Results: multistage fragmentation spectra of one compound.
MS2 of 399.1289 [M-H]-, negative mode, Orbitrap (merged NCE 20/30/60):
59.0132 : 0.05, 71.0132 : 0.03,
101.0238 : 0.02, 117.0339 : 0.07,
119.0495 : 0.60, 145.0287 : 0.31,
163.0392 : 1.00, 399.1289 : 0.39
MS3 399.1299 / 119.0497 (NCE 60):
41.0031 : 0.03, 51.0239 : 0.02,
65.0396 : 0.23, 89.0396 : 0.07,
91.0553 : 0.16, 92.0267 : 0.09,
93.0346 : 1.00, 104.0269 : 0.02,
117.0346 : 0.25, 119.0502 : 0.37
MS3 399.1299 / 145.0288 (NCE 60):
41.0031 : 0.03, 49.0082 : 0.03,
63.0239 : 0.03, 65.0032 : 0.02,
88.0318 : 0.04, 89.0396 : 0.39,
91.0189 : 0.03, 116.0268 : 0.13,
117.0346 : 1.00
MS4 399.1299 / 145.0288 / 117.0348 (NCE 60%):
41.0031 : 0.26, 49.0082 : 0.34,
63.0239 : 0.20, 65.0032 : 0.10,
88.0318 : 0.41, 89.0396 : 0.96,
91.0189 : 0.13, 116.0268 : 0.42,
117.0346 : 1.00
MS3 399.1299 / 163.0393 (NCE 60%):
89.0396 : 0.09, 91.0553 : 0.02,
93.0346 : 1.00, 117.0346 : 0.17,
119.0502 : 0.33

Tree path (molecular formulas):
C18H23O10-, minus C10H16O9 gives C8H7O-
C18H23O10-, minus C9H18O8 gives C9H5O2-, minus CO gives C8H5O-
C18H23O10-, minus C9H16O7 gives C9H7O3-
What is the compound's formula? C18H24O10. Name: Regaloside A. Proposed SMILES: O=C(C=Cc1ccc(O)cc1)OCC(O)COC1OC(CO)C(O)C(O)C1O.
